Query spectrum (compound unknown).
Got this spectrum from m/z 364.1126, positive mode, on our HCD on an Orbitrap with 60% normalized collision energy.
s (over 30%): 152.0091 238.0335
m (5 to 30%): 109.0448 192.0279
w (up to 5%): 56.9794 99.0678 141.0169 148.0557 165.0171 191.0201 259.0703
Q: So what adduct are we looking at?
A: [M+H]+
Q: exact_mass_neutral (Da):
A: 363.1053
Q: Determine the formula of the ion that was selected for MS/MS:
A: C17H19FN3O3S+
Q: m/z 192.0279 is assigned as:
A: C10H7FNS+
Q: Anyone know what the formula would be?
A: C17H18FN3O3S
Q: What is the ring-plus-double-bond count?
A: 10
Q: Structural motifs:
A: amide, benzene ring, morpholine, thiazole, aryl fluoride
Q: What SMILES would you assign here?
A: CC1OCCN(C(=O)c2csc(Cc3ccccc3F)n2)C1C(N)=O
